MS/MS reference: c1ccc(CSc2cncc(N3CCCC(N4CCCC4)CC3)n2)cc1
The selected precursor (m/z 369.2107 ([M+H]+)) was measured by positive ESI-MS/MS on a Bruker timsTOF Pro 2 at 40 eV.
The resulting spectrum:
91.0546 : 60.8 "C7H7+", 153.0362 : 4.9 "C6H7N3S+", 179.0514 : 2.9 "C8H9N3S+", 206.0751 : 3.9 "C10H12N3S+", 207.0828 : 12.3 "C10H13N3S+", 244.0908 : 100.0 "C13H14N3S+", 246.0881 : 6.3, 270.1062 : 20.3 "C15H16N3S+", 298.1376 : 33.0 "C17H20N3S+", 300.1356 : 3.3
